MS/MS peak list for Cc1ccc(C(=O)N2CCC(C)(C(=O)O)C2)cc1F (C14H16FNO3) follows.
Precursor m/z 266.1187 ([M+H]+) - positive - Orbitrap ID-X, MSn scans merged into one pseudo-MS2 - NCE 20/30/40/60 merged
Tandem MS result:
109.0447: 100 [C7H6F+],
137.0398: 88 [C8H6FO+],
83.0291: 64,
57.0135: 26,
63.0229: 11 [C5H3+],
127.0553: 10,
59.0291: 8,
220.1131: 6 [C13H15FNO+]
